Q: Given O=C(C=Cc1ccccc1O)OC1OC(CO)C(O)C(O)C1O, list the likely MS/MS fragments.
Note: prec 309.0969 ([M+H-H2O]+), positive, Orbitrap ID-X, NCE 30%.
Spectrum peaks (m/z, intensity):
high (over 30%):
147.044 [C9H7O2+]
mid (5 to 30%):
81.033 [C5H5O+]	109.028 [C6H5O2+]	119.049 [C8H7O+]
low (up to 5%):
69.033 [C4H5O+]	85.028 [C4H5O2+]
